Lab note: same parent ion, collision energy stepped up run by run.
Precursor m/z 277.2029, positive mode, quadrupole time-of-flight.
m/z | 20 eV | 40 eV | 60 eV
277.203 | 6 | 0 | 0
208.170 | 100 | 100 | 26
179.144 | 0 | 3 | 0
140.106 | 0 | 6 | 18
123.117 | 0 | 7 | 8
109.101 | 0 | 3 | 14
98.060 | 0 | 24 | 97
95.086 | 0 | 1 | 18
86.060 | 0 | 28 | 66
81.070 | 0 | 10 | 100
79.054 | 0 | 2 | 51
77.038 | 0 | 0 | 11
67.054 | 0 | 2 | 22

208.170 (C13H22NO+) rules the low-energy spectrum, and 81.070 (C6H9+) rules the high-energy one.
{"adduct": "[M+H]+", "formula": "C15H24N4O", "name": "rac-1-[(3aR,6aR)-3,3-dimethyl-octahydrocyclopenta[b]pyrrol-1-yl]-4-(1H-1,2,4-triazol-1-yl)butan-1-one", "smiles": "CC1(C)CN(C(=O)CCCn2cncn2)C2CCCC21"}
